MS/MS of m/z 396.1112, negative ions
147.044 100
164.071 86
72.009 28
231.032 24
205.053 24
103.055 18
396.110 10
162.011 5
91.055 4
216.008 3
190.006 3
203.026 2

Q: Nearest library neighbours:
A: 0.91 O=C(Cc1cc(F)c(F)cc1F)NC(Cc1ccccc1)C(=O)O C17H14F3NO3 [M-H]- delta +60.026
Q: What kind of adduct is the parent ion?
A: [M-H]-
Q: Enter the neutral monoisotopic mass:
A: 397.1193
Q: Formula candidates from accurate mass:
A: C12H21F5N3O4P (-1.3 ppm), C21H20ClN3O3 (-2.1 ppm), C17H16ClN9O (+4.6 ppm); 74 CHNOPSFCl formulas within 5 ppm
Q: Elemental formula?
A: C21H20ClN3O3
Q: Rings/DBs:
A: 13
Q: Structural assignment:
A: Cc1[nH]nc(-c2ccc(Cl)cc2)c1CC(=O)NC(Cc1ccccc1)C(=O)O
Q: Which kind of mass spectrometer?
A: Orbitrap ID-X, MSn scans merged into one pseudo-MS2
Q: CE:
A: NCE 20/30/40/60 merged
